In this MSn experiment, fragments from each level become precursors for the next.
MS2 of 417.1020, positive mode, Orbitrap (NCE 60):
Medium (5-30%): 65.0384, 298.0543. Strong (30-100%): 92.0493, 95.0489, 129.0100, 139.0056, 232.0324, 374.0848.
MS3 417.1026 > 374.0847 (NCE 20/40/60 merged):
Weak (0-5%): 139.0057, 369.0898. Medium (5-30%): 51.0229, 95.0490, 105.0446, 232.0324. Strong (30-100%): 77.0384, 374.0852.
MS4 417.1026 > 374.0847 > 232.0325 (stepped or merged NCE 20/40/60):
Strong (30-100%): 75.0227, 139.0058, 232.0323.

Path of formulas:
C22H15ClFN6+ -(HN3)-> C22H14ClFN3+
1. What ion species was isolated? [M+H]+
2. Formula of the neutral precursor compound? C22H14ClFN6
3. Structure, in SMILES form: Fc1ccccc1-c1c(-c2nnnn2-c2ccccc2)cnn1-c1cccc(Cl)c1
